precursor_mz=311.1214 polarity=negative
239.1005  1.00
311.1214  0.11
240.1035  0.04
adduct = [M-H]-
candidate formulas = C15H18F2N2O3 (+0.4 ppm), C10H24N4O3S2 (-1.0 ppm), C12H25ClN2O3S (+4.0 ppm), C10H22ClFN6S (-4.0 ppm); 41 CHNOPSFCl formulas within 10 ppm
formula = C15H18F2N2O3
smiles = O=C(O)CCN1CCCCC1C(=O)Nc1cc(F)cc(F)c1
instrument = Bruker timsTOF Pro 2
collision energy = 20 eV
ccs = 171.4
